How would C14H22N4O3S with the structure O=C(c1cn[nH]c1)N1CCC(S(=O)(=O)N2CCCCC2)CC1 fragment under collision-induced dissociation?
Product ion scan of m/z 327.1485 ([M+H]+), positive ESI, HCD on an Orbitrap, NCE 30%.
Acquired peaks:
84.0805 66
86.0962 31
95.0238 74
98.0962 13
124.0504 4
148.0427 3
178.0977 100
233.1326 2
